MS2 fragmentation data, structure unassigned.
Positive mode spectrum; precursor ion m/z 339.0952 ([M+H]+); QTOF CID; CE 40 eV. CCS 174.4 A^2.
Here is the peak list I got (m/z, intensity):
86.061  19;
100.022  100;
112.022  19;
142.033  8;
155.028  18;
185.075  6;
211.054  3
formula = C14H18N4O2S2
groups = urea; morpholine; thiazole
name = 3-(4-methyl-1,3-thiazol-2-yl)-N-[2-(1,3-thiazol-4-yl)ethyl]morpholine-4-carboxamide
smiles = Cc1csc(C2COCCN2C(=O)NCCc2cscn2)n1
